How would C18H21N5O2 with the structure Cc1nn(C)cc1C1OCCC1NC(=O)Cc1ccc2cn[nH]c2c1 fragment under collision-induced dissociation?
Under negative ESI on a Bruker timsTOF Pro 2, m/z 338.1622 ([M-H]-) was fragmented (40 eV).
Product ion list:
mz=131.0615 int=100
mz=181.1062 int=25
mz=198.0972 int=36
mz=213.1198 int=2
mz=238.0949 int=6
CCS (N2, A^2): 184.7
